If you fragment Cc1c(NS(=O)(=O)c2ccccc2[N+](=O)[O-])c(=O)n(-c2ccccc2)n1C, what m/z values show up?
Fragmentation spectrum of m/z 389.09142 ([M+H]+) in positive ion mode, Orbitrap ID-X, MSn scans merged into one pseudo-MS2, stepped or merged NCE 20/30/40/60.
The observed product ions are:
over 30% at m/z 83.06017	84.06804	203.10547.
5 to 30% at m/z 42.03377	56.04938	57.05717	202.09758.
up to 5% at m/z 147.05521	389.09187.
